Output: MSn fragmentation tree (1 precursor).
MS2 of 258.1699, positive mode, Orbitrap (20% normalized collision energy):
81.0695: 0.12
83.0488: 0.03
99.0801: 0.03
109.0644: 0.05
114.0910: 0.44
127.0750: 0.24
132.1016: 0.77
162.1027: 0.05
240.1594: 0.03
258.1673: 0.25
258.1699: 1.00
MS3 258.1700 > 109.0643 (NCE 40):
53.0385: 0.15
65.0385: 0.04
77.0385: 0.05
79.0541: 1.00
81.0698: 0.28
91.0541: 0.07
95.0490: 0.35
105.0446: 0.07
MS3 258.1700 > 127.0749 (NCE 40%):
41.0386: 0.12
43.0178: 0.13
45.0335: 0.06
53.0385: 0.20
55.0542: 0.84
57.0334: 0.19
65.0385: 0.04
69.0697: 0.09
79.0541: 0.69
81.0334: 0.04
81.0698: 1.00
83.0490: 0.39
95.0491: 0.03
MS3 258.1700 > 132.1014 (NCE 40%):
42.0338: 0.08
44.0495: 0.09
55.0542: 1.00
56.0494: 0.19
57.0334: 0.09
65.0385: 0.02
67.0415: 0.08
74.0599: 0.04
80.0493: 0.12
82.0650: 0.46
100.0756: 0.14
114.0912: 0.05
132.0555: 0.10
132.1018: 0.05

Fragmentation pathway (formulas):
C13H24NO4+ -(C6H15NO3)-> C7H9O+
C13H24NO4+ -(C6H13NO2)-> C7H11O2+
C13H24NO4+ -(C7H10O2)-> C6H14NO2+
Adduct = [M+H]+
Formula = C13H23NO4
Smiles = COC1CC(CO)N(C(=O)C2CCCOCC2)C1
